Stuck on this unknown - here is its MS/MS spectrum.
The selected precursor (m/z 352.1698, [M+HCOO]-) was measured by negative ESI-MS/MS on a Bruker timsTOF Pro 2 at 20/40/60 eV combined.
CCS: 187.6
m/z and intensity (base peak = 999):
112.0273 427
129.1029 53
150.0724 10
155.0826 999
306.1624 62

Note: [M+HCOO]- assumed; M = 352.1698 - 44.9982 = 307.1716 Da.
Taking C16H22FN3O2 from the 17 candidates at 10 ppm (+6.5 ppm error, RDBE 7).
Formulas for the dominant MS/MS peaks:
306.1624 C16H21FN3O2-, loss of formic acid from the adduct (CH2O2)
155.0826 C7H11N2O2-, loss of C10H12FNO2
129.1029 C6H13N2O-, loss of C11H10FNO3
112.0273 C4H4N2O2-, loss of C13H19FNO2
Pieces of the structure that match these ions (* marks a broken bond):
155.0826 *C(=O)NC(C(=O)NC)C(C)C
129.1029 *NC(C(=O)NC)C(C)C
112.0273 *C(=O)NC(*)C(=O)NC
Structure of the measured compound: 2-({[(1R,2S)-2-(4-fluorophenyl)cyclopropyl]carbamoyl}amino)-N,3-dimethylbutanamide, C16H22FN3O2, C1(NC(=O)NC(C(=O)NC)C(C)C)CC1c1ccc(F)cc1.
